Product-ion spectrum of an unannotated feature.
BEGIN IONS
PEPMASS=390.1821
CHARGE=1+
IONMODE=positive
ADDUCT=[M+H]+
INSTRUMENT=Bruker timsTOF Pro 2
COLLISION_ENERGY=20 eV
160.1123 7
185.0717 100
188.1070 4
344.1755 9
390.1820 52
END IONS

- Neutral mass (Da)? 389.1739
- Parent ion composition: C23H24N3O3+
- Assigned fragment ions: 344.1755 C22H22N3O+; 188.1070 C12H14NO+; 185.0717 C11H9N2O+; 160.1123 C11H14N+
- What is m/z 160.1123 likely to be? C11H14N+
- Which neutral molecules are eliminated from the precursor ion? CH2O2 (formic acid (or H2O + CO)) to 344.1755
- What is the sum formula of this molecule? C23H23N3O3
- Unsaturation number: 14
- What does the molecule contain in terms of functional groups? carboxylic acid; amide; benzene ring; piperidine; pyrazole
- Structure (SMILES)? Cc1ccnn1-c1ccc(C(=O)N2CCC(C(=O)O)(c3ccccc3)CC2)cc1
